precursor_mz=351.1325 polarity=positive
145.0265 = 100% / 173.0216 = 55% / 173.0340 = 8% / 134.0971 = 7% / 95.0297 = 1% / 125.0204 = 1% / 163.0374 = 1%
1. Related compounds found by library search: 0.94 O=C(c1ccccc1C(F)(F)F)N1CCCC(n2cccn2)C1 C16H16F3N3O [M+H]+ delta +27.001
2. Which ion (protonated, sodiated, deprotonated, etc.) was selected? [M+H]+
3. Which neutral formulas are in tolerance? C10H24F2N4O3S2 (-1.6 ppm), C18H17F3N2O2 (+2.9 ppm), C8H15F5N8O2 (+4.0 ppm), C15H21ClF6 (+4.6 ppm); 89 CHNOPSFCl formulas within 10 ppm
4. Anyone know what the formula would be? C18H17F3N2O2
5. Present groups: amide; benzene ring; trifluoromethyl
6. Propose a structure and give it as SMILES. CN(C)C(=O)C(NC(=O)c1ccc(C(F)(F)F)cc1)c1ccccc1
7. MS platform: Bruker timsTOF Pro 2
8. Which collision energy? 60 eV
9. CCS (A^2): 179.1
